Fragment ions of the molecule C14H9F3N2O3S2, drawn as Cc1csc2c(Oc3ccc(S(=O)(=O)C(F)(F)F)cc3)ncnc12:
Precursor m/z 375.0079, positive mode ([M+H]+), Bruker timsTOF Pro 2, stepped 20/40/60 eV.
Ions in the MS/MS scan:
103.042 / 3, 112.022 / 5, 139.009 / 2, 140.017 / 34, 167.028 / 7 (C7H7N2OS+), 242.051 / 100 (C13H10N2OS+), 244.049 / 6, 375.009 / 72 (C14H10F3N2O3S2+)
CCS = 183.3
